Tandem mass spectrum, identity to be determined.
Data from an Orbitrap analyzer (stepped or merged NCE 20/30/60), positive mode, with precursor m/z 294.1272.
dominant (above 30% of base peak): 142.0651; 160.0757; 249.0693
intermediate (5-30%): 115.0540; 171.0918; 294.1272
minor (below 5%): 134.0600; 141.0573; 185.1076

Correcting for [M+H]+, the parent compound comes out at 294.1272 - 1.0073 = 293.1199 Da.
Considering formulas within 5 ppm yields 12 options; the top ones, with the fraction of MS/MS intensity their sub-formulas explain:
C14H19N3O2S +0.4 ppm, 100%
C12H13F2N7 -0.4 ppm, 79%
C9H14F3N7O -4.3 ppm, 74%
Going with C14H19N3O2S here - most fragments fit it, +0.4 ppm off, RDBE 7.
The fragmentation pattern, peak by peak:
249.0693 C12H13N2O2S+, loss of dimethylamine or ethylamine (C2H7N)
171.0918 C11H11N2+, loss of C3H9NO2S
142.0651 C10H8N+, loss of C4H12N2O2S
141.0573 C10H7N+, loss of C4H13N2O2S
Interpreted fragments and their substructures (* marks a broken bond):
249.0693 *S(=O)(=O)CCNCc1cccc2cccnc12
171.0918 *CNCc1cccc2cccnc12
142.0651 *Cc1cccc2cccnc12
141.0573 *Cc1cccc2cccnc12
Pretty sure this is CN(C)S(=O)(=O)CCNCc1cccc2cccnc12 - formula checks out as C14H19N3O2S.
